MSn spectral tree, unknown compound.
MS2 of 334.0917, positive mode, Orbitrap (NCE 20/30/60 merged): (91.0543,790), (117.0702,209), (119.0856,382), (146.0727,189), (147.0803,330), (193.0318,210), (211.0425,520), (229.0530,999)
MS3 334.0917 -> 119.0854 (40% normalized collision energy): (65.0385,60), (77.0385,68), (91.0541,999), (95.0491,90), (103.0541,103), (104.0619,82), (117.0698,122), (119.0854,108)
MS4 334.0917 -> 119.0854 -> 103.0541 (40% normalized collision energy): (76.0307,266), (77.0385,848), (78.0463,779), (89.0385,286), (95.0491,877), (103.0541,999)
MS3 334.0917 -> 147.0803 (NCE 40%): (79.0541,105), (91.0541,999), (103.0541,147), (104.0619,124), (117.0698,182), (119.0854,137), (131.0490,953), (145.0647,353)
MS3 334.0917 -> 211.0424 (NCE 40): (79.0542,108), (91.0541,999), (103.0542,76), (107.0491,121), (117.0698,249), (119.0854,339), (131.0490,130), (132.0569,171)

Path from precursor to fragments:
C14H18F2NO4S+ -(C5H7F2NO4S)-> C9H11+ -(CH4)-> C8H7+
C14H18F2NO4S+ -(C4H7F2NO3S)-> C10H11O+
C14H18F2NO4S+ -(C4H7F2NO)-> C10H11O3S+
ADDUCT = [M+H]+
FORMULA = C14H17F2NO4S
SMILES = CC1(C)Cc2cccc(S(=O)(=O)N3CC(OC(F)F)C3)c2O1
NAME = 3-(difluoromethoxy)-1-[(2,2-dimethyl-2,3-dihydro-1-benzofuran-7-yl)sulfonyl]azetidine
